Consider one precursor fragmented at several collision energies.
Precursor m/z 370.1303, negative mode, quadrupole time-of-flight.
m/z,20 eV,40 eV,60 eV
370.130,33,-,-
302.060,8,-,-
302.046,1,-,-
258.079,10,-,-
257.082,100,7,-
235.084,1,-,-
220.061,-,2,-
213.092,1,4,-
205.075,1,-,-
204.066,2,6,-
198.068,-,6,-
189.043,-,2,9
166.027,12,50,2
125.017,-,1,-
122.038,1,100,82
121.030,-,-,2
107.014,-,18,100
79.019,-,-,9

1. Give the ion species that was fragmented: [M-H]-
2. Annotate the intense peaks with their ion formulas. 122.038 C7H6O2-
3. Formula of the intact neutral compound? C20H21NO6
4. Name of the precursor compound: 4-[4-(benzyloxy)-3-methoxybenzoyl]morpholine-3-carboxylic acid
5. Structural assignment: COc1cc(C(=O)N2CCOCC2C(=O)O)ccc1OCc1ccccc1
